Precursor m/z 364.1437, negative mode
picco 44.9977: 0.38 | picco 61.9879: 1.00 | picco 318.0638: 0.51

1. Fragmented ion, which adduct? [M+Cl]-
2. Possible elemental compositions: C11H23N9OS (-1.0 ppm), C18H23N3O3 (+1.1 ppm), C13H26F3N3OS (-1.7 ppm), C10H27N5O5S (+3.1 ppm), C13H24ClN7O (+3.7 ppm); 17 CHNOPSFCl formulas within 5 ppm
3. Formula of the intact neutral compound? C18H23N3O3
4. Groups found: amide; alcohol; benzene ring; imidazole
5. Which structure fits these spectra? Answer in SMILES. O=C(COCc1ccccc1)NC1CC(Cn2ccnc2)CC1O
6. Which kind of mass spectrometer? Orbitrap ID-X
7. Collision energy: NCE 15
